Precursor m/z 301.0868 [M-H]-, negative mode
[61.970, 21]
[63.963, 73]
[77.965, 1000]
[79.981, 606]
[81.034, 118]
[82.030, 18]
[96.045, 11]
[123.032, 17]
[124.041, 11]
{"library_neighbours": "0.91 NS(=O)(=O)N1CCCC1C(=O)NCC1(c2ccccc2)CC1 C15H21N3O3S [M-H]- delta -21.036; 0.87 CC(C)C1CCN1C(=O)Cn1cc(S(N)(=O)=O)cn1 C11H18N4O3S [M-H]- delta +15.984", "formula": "C12H18N2O5S", "precursor_ion": "C12H17N2O5S-", "fragments": "81.034 C5H5O-, 79.981 H2NO2S-, 77.965 NO2S-, 63.963 O2S-", "smiles": "C(=O)(NC1(C)CCCOC1)c1cc(S(N)(=O)=O)oc1C", "instrument": "Bruker timsTOF Pro 2", "collision_energy": "60 eV", "ccs": "180.6"}
